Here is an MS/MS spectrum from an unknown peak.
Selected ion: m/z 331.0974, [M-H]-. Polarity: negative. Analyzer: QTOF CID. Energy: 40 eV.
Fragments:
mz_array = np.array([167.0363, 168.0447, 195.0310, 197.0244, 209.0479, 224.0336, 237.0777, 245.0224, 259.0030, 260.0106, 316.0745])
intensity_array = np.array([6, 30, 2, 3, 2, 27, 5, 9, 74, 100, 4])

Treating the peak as [M-H]- leaves a neutral of 331.0974 + 1.0073 = 332.1047 Da.
Mass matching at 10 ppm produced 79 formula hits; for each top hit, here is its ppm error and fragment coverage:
C16H17ClN4O2 +2.0 ppm, 100%
C12H22ClFO7 +2.6 ppm, 95%
C14H16N6O2S -2.6 ppm, 96%
C11H22FO8P +3.1 ppm, 95%
C8H21ClN6O4S +4.0 ppm, 88%
C16H17ClN4O2 accounts for the largest share of fragment intensity and is selected (+2.0 ppm, RDBE 10).
Sub-formulas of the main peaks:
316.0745 C15H13ClN4O2-, loss of a methyl radical (CH3)
260.0106 C11H5ClN4O2-, loss of C5H11
259.0030 C11H4ClN4O2-, loss of C5H12
245.0224 C11H6ClN4O-, loss of C5H10O
237.0777 C13H9N4O-, loss of C3H7ClO
224.0336 C11H4N4O2-, loss of C5H12Cl
168.0447 C11H6NO-, loss of C5H10ClN3O
The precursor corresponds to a C16H17ClN4O2 species with structure CN1C(=O)C(C)(C)COc2ccc(Nc3ncncc3Cl)cc21.
